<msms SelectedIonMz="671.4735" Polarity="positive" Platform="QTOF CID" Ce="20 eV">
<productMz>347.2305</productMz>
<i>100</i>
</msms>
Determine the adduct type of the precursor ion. [2M+Na]+
Exact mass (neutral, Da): 324.2413
So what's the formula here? C18H32N2O3
Precursor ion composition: C36H64N4NaO6+
